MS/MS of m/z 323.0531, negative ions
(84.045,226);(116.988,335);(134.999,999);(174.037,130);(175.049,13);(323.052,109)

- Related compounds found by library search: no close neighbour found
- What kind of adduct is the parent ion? [M-H]-
- Provide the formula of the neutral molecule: C14H16N2O3S2
- Name: 2-[(4-methyl-2-phenyl-1,3-thiazol-5-yl)methanesulfonyl]propanamide
- Structure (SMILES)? Cc1nc(-c2ccccc2)sc1CS(=O)(=O)C(C)C(N)=O
- Which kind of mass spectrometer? Bruker timsTOF Pro 2
- Energy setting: 20 eV
- CCS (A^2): 174.6
